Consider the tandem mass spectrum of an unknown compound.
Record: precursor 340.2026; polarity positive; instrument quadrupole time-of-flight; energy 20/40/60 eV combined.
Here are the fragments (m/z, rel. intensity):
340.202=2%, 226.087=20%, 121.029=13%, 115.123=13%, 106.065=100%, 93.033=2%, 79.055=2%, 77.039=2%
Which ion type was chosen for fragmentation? [M+H]+. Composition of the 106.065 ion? C7H8N+. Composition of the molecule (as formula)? C20H25N3O2. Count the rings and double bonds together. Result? 10. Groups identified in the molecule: amide; phenol; tertiary amine; benzene ring; piperazine. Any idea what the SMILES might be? CCN1CCN(Cc2ccc(NC(=O)c3ccccc3O)cc2)CC1.
